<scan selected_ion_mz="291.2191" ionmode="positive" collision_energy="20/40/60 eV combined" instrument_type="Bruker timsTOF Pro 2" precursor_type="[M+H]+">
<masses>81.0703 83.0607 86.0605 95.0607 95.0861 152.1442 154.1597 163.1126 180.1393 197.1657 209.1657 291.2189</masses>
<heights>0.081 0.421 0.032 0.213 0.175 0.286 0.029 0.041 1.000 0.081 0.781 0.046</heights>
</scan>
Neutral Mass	290.2107
Candidate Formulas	C13H27FN4O2 (+0.1 ppm), C15H31ClN2O (-2.3 ppm), C16H26N4O (+4.0 ppm), C13H30N4OS (-7.6 ppm), C9H23FN10 (+9.3 ppm); 8 CHNOPSFCl formulas within 10 ppm
Formula	C16H26N4O
Fragments	209.1657 C12H21N2O+; 197.1657 C11H21N2O+; 180.1393 C11H18NO+; 152.1442 C10H18N+; 95.0861 C7H11+; 95.0607 C5H7N2+; 83.0607 C4H7N2+; 81.0703 C6H9+
Smiles	N1(C(=O)NCc2c[nH]nc2C)CCCC2(CCCCC2)C1
